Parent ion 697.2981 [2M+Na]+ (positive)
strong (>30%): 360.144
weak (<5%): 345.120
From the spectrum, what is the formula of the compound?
C18H19N5O2
Instrument:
Bruker timsTOF Pro 2
CE:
stepped 20/40/60 eV
Collision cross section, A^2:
257.2
